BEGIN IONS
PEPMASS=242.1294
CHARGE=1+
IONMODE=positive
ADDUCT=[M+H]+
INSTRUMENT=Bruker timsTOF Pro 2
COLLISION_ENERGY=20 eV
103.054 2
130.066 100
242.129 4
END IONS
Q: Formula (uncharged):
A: C14H15N3O
Q: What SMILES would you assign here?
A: Cc1cc(CNCc2ccc(C#N)c(C)c2)on1
